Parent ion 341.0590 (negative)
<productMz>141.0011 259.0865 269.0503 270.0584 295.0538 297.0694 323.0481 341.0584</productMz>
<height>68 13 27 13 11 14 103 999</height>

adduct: [M-H]-
formula: C17H14N2O4S
fragments: 323.0481 C17H11N2O3S-; 141.0011 C6H5O2S-
class: Benzenoids > Benzene and substituted derivatives > Sulfanilides
smiles: O=C(C=CC#Cc1cccc(NS(=O)(=O)c2ccccc2)c1)NO
name: oxamflatin
instrument: Orbitrap ID-X
collision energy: NCE 20
